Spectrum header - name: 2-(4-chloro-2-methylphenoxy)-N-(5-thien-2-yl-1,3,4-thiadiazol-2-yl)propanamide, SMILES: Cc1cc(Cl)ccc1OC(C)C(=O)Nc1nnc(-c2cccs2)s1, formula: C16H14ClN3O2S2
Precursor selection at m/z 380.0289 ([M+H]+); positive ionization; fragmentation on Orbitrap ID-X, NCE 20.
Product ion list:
Ion at 239.0183, int. 100; Ion at 380.0290, int. 74 C16H15ClN3O2S2+; Ion at 210.0156, int. 52 C8H8N3S2+; Ion at 183.9998, int. 25 C6H6N3S2+; Ion at 130.0194, int. 9; Ion at 182.9921, int. 7; Ion at 169.0416, int. 5 C9H10ClO+; Ion at 238.0109, int. 2 C9H8N3OS2+
